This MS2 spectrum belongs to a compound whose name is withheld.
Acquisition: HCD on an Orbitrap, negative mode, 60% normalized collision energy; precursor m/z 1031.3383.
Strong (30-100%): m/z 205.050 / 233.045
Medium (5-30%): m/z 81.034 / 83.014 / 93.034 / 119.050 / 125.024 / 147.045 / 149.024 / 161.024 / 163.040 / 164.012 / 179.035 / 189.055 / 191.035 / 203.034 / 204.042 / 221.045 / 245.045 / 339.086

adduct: [M-H]-
neutral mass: 1032.3475
precursor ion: C49H59O24-
fragments: 205.050 C11H9O4-, 204.042 C11H8O4-, 189.055 C11H9O3-, 179.035 C9H7O4-, 147.045 C9H7O2-, 119.050 C8H7O-, 93.034 C6H5O-, 83.014 C4H3O2-
diagnostic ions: 163.040 = coumarate
formula: C49H60O24
rdbe: 20
class: Flavonoids / Flavonoid glycosides
groups: ester; ketone; phenol; alcohol; glycoside; benzene ring
smiles: CC(=O)OC1C(OC2C(C)OC(Oc3cc(O)c(C4OCC(O)C(O)C4OC4OC(C)C(O)C(O)C4O)c(O)c3C(=O)CCc3ccc(O)cc3)C(OC(=O)C=Cc3ccc(O)cc3)C2O)OC(C)C(O)C1O
